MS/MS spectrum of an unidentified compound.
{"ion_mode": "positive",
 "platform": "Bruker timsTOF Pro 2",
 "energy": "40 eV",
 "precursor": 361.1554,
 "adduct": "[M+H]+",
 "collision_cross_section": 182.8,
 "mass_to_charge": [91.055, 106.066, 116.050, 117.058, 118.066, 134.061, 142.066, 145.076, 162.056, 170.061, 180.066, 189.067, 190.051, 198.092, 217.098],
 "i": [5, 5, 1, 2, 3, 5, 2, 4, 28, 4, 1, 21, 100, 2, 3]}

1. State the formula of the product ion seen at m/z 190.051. C10H8NO3+
2. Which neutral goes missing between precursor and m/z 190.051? C12H13N
3. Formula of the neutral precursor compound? C22H20N2O3
4. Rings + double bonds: 14
5. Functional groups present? amide; carbamate; benzene ring
6. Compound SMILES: c1ccc(N2CCOC2=O)cc1C(=O)N(CC)c1cccc2ccccc12
7. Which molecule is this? N-ethyl-N-(naphthalen-1-yl)-3-(2-oxo-1,3-oxazolidin-3-yl)benzamide
